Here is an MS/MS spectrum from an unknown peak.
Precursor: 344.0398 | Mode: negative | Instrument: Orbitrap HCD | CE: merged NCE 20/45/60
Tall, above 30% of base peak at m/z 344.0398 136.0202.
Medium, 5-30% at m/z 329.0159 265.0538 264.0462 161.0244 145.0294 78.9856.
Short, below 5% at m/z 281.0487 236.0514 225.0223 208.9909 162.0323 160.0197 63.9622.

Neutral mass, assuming [M-H]-: 344.0398 + 1.0073 = 345.0471 Da.
55 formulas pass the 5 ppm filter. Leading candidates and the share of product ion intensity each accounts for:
C17H12FNO4S -0.1 ppm, 100%
C8H14F2N5O4PS -0.4 ppm, 100%
C9H14ClF2N5O3S -0.9 ppm, 97%
Tied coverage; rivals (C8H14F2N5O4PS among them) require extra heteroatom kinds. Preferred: C17H12FNO4S, -0.1 ppm, RDBE 12.
Top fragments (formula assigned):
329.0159 C16H8FNO4S-, loss of a methyl radical (CH3)
265.0538 C16H8FNO2-, loss of CH3O2S
264.0462 C16H7FNO2-, loss of CH4O2S
145.0294 C9H5O2-, loss of C8H6FNO2S
136.0202 C7H3FNO-, loss of C10H8O3S
Cleaved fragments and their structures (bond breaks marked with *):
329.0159 *S(=O)(=O)c1ccc(Oc2cc(F)cc(C#N)c2)c2c1C(=O)CC2
265.0538 *c1ccc(Oc2cc(F)cc(C#N)c2)c2c1C(=O)CC2
264.0462 *c1ccc(Oc2cc(F)cc(C#N)c2)c2c1C(=O)CC2
145.0294 *Oc1ccc(*)c2c1CCC2=O
Assigned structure c12c(Oc3cc(F)cc(C#N)c3)ccc(S(C)(=O)=O)c1C(=O)CC2; molecular formula C17H12FNO4S.
